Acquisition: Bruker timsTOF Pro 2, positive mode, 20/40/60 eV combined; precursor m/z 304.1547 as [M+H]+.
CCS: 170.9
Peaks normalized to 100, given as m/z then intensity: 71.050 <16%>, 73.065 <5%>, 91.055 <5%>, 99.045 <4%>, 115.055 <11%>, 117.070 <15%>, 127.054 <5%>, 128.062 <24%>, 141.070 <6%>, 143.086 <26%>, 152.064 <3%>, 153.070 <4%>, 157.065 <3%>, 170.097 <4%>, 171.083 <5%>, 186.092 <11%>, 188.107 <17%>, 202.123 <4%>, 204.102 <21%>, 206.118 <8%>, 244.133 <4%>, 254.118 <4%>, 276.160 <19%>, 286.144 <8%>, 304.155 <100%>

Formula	C17H21NO4
Smiles	COC1(C(=O)N2CCC(c3ccccc3C(=O)O)CC2)CC1
Name	2-[1-(1-methoxycyclopropanecarbonyl)piperidin-4-yl]benzoic acid
